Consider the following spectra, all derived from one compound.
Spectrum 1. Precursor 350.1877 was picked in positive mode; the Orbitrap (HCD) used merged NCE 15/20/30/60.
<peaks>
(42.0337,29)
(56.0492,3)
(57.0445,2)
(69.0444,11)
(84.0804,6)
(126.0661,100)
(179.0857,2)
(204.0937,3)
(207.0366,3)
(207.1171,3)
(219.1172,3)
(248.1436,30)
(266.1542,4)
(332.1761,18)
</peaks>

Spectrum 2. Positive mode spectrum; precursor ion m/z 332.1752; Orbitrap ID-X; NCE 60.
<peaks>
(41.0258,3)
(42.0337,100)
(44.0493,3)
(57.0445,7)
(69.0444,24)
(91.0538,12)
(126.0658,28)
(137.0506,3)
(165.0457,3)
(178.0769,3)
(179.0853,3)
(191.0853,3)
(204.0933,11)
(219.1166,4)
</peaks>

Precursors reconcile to 349.1804 from 350.1877 as [M+H]+, 349.1785 from 332.1752 as [M+H-H2O]+.
FORMULA: C21H23N3O2
FRAGMENTS: from the [M+H]+ precursor, 332.1761 C21H22N3O+, 248.1436 C18H18N+, 126.0661 C5H8N3O+, 69.0444 C3H5N2+, 42.0337 C2H4N+
SMILES: Cc1noc(CN2CCC(O)(c3ccc(-c4ccccc4)cc3)CC2)n1
